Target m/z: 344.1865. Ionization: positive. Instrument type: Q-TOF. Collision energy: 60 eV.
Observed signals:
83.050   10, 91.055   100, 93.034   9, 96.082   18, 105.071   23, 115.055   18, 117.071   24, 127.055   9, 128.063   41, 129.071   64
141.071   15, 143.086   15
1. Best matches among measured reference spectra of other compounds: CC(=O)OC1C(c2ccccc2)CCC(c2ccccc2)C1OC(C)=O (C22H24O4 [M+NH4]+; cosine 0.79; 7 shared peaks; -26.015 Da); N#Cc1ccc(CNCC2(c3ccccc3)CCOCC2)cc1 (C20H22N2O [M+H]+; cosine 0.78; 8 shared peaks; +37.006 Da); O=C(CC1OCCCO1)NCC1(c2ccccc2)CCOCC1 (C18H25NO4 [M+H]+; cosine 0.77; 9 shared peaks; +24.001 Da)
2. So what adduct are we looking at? [M+H]+
3. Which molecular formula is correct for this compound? C20H25NO4
4. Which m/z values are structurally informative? 91.055 = benzyl/tropylium
5. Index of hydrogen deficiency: 9
6. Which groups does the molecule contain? carboxylic acid, amide, alcohol, benzene ring, piperidine
7. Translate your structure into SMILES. O=C(O)C1(C(=O)N2CCCC(CO)(Cc3ccccc3)C2)CC=CC1
8. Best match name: 1-[3-benzyl-3-(hydroxymethyl)piperidine-1-carbonyl]cyclopent-3-ene-1-carboxylic acid
